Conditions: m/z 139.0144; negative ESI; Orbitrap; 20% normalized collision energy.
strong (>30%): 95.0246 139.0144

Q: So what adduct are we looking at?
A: [M-H]-
Q: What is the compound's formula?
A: C5H4N2O3
Q: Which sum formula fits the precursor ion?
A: C5H3N2O3-
Q: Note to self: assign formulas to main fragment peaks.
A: 95.0246 C4H3N2O-
Q: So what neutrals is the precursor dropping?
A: CO2 (carbon dioxide) to 95.0246
Q: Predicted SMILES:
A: O=C(O)c1cnc[nH]c1=O
